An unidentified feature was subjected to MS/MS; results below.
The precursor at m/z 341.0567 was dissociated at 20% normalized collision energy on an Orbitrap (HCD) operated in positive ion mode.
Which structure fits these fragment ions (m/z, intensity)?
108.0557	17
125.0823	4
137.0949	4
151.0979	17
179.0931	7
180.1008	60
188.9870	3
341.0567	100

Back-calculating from [M+H]+, 341.0567 - 1.0073 yields a neutral mass of 340.0494 Da.
My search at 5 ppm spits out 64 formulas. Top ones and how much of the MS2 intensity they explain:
C14H14Cl2N4O2 +0.1 ppm, 100%
C13H14ClN4O3P +0.6 ppm, 100%
C9H11ClF2N6O4 -1.2 ppm, 100%
C10H15ClFN4O4P -2.7 ppm, 100%
Candidate C14H14Cl2N4O2 preferred (+0.1 ppm, RDBE 9); candidates such as C13H14ClN4O3P achieve the same coverage only with more heteroatom kinds.
Can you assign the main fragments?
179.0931 C8H11N4O+, loss of C6H4Cl2O
151.0979 C7H11N4+, loss of C7H4Cl2O2
125.0823 C5H9N4+, loss of C9H6Cl2O2
108.0557 C5H6N3+, loss of C9H9Cl2NO2
Q: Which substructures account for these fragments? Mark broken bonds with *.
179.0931 *C(C)C(=O)NN=Cc1ccnn1C
125.0823 *NN=Cc1ccnn1C
108.0557 *N=Cc1ccnn1C
Output: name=2-(2,5-dichlorophenoxy)-N'-[(E)-(1-methyl-1H-pyrazol-5-yl)methylidene]propanehydrazide; formula=C14H14Cl2N4O2; smiles=CC(Oc1cc(Cl)ccc1Cl)C(=O)NN=Cc1ccnn1C
